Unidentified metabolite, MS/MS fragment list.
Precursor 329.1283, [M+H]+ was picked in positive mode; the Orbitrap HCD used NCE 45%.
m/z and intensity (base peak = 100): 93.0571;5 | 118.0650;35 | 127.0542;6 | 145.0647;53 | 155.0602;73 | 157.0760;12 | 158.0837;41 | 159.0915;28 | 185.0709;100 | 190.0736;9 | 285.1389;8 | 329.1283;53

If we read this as [M+H]+, the neutral should be 329.1283 - 1.0073 = 328.1210 Da.
Against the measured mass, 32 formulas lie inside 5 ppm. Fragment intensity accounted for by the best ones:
C21H16N2O2 -0.5 ppm, 100%
C11H14F2N8O2 +0.7 ppm, 98%
C12H18FN6O2P -0.8 ppm, 100%
C18H17FN2O3 -4.0 ppm, 100%
Tied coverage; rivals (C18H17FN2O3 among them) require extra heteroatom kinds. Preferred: C21H16N2O2, -0.5 ppm, RDBE 15.
Going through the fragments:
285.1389 C20H17N2+, loss of carbon dioxide (CO2)
185.0709 C11H9N2O+, loss of C10H8O
159.0915 C10H11N2+, loss of C11H6O2
158.0837 C10H10N2+, loss of C11H7O2
157.0760 C10H9N2+, loss of C11H8O2
155.0602 C10H7N2+, loss of C11H10O2
145.0647 C10H9O+, loss of C11H8N2O
127.0542 C10H7+, loss of C11H10N2O2
Structural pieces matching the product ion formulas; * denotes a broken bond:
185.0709 *C(=O)c1cnn(-c2ccccc2)c1C
159.0915 *c1cnn(-c2ccccc2)c1C
158.0837 *c1cnn(-c2ccccc2)c1C
157.0760 *c1cnn(-c2ccccc2)c1C
Final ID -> Cc1c(C(=O)Oc2cccc3ccccc23)cnn1-c1ccccc1 | C21H16N2O2
